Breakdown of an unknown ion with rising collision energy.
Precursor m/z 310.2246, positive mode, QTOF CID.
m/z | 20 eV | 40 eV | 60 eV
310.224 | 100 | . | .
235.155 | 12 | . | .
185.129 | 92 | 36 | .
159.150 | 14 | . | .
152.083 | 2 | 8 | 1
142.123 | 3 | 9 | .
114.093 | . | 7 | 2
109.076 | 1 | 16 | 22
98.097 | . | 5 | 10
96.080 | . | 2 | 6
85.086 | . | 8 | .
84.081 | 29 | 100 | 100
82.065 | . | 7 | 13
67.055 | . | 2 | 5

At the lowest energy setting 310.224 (C15H28N5O2+) is the base peak; at the highest, 84.081 (C5H10N+) is.
What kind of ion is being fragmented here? [M+H]+
Assign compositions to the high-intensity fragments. 235.155 C12H19N4O+, 185.129 C9H17N2O2+, 159.150 C8H19N2O+, 109.076 C6H9N2+, 84.081 C5H10N+, 82.065 C5H8N+
Which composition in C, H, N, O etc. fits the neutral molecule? C15H27N5O2
Please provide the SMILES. CC1C(N(C)CCO)CCN1C(=O)NCCc1cnn(C)c1
